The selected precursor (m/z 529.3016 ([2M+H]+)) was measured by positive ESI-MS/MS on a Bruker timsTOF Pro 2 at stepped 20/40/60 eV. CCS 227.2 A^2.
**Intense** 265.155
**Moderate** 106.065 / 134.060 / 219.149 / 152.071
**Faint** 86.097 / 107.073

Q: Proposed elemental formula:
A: C14H20N2O3
Q: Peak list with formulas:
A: 265.155 C14H21N2O3+; 219.149 C13H19N2O+; 152.071 C8H10NO2+; 134.060 C8H8NO+; 106.065 C7H8N+; 86.097 C5H12N+
Q: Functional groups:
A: carboxylic acid; amide; pyridine
Q: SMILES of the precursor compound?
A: CCC(C)C(NC(=O)C(C)c1cccnc1)C(=O)O
